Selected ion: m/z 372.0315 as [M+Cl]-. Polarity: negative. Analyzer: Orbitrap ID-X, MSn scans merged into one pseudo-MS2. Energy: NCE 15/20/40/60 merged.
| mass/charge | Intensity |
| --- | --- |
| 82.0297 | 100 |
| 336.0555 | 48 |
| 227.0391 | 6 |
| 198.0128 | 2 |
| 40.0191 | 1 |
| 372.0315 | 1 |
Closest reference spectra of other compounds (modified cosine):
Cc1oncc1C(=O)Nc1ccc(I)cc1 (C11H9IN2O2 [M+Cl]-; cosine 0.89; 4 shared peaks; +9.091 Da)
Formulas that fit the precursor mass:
C15H13ClFN3O3 (-2.5 ppm), C13H13Cl2N7 (+3.4 ppm), C10H10F3N5O5 (-3.9 ppm), C16H17ClNO3P (-4.0 ppm); 48 CHNOPSFCl formulas within 5 ppm
Provide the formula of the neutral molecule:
C15H13ClFN3O3
Degrees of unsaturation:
10
Functional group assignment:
amide; benzene ring; aryl fluoride; aryl chloride
Give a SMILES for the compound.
Cc1cc(C(=O)N2CC(C(=O)Nc3ccc(F)c(Cl)c3)C2)no1
